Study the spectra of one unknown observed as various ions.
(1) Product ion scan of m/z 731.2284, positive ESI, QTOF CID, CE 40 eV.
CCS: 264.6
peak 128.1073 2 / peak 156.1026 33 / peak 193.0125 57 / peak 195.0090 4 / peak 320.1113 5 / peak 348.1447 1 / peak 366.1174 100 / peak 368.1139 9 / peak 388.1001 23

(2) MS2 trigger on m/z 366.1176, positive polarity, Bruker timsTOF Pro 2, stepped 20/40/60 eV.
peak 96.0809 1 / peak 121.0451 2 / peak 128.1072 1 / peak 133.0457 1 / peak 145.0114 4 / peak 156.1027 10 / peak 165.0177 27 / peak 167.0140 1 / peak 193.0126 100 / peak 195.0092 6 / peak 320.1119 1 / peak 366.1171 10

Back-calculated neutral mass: 365.1106 from 731.2284 as [2M+H]+; 365.1103 from 366.1176 as [M+H]+.
FORMULA: C18H20FNO4S
FRAGMENTS: from the [M+H]+ precursor, 193.0126 C10H6FOS+; 165.0177 C8H5O4+; 156.1027 C8H14NO2+
SMILES: COCC1(C(=O)O)CCN(C(=O)c2sc3cc(F)ccc3c2C)CC1
